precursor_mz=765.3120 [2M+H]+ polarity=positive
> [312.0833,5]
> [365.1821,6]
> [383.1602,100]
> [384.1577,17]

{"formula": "C21H22N2O5", "instrument": "Bruker timsTOF Pro 2", "collision_energy": "40 eV", "ccs": "268.9"}
